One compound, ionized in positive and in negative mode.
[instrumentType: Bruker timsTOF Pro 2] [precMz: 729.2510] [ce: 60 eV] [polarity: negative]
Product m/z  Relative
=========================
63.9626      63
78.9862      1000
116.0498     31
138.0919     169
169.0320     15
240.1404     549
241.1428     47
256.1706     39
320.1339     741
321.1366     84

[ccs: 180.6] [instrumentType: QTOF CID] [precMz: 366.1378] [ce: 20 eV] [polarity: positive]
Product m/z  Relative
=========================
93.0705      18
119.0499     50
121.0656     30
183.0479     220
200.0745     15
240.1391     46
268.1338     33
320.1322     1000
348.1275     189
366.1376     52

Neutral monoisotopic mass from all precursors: 365.1291 from 729.2510 as [2M-H]-; 365.1305 from 366.1378 as [M+H]+.
1. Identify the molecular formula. C18H23NO5S
2. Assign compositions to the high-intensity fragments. from the [2M-H]- precursor, 240.1404 C16H18NO-; 138.0919 C8H12NO-; 116.0498 C8H6N-; 78.9862 CH3O2S-; 63.9626 O2S-
3. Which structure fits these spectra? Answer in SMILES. CS(=O)(=O)Cc1ccccc1CNC(=O)C1(C(=O)O)CC2(CCC2)C1
